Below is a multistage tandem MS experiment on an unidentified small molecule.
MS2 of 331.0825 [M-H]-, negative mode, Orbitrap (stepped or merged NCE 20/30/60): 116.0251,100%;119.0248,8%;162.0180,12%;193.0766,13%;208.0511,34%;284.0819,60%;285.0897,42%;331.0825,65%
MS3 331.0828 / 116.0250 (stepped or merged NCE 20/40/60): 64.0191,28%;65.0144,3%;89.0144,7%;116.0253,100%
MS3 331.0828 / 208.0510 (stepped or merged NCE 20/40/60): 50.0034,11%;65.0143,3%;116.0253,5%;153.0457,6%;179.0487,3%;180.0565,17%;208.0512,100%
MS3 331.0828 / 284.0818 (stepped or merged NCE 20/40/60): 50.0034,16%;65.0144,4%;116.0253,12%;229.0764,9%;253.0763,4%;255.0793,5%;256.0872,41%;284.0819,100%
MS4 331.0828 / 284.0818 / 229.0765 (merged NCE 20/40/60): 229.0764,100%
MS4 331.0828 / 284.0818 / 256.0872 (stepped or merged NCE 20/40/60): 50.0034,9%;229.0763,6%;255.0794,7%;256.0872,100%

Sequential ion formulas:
C18H11N4O3-, minus C12H9NO3 gives C6H2N3-
C18H11N4O3-, minus C6H5NO2 gives C12H6N3O-
C18H11N4O3-, minus HNO2 gives C18H10N3O-, minus C2HNO gives C16H9N2-
C18H11N4O3-, minus HNO2 gives C18H10N3O-, minus CO gives C17H10N3-
FORMULA	C18H12N4O3
SMILES	O=[N+]([O-])c1ccc(Nc2ccccc2-c2ccccc2)c2nonc12
NAME	10074-G5
